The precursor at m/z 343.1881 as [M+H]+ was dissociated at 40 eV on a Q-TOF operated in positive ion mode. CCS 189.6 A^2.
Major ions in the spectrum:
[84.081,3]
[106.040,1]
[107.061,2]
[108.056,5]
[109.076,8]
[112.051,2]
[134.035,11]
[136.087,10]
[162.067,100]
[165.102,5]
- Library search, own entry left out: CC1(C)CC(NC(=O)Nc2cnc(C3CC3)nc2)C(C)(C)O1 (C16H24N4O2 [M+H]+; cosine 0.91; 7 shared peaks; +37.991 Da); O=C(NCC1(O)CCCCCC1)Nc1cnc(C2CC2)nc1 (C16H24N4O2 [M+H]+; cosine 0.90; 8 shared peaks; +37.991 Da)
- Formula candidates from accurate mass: C14H31FN2O2S2 (-0.8 ppm), C17H22N6O2 (+1.2 ppm), C17H30N2OS2 (+2.5 ppm); 44 CHNOPSFCl formulas within 10 ppm
- MolecularFormula: C17H22N6O2
- Putative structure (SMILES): CCc1nc(C2(NC(=O)Nc3cnc(C4CC4)nc3)CCCC2)no1
